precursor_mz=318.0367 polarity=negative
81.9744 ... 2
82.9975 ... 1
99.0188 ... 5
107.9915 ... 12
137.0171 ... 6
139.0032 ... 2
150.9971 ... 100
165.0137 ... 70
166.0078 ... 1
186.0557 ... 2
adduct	[M-H]-
neutral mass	319.0449
formula	C14H13N3O2S2
precursor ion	C14H12N3O2S2-
fragments	165.0137 C7H5N2OS-; 150.9971 C6H3N2OS-; 137.0171 C6H5N2S-
groups	amide; thiophene; pyrimidine
name	2-{4-oxo-3H,4H-thieno[3,2-d]pyrimidin-3-yl}-N-[2-(thiophen-2-yl)ethyl]acetamide
smiles	O=C(Cn1cnc2ccsc2c1=O)NCCc1cccs1
instrument	Bruker timsTOF Pro 2
collision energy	40 eV
ccs	175.0
